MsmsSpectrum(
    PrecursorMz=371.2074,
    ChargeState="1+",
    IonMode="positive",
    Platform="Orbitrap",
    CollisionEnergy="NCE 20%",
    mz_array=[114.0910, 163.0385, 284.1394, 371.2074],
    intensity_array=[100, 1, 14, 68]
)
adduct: [M+H]+
candidate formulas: C20H34O2S2 (+0.3 ppm), C20H26N4O3 (-1.0 ppm), C15H27ClN8O (+1.3 ppm); 27 CHNOPSFCl formulas within 5 ppm
formula: C20H26N4O3
fragments: 284.1394 C16H18N3O2+, 114.0910 C6H12NO+
neutral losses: C4H9NO (morpholine) to 284.1394
smiles: Cn1cc(C2CN(C(=O)OCCN3CCOCC3)Cc3ccccc32)cn1
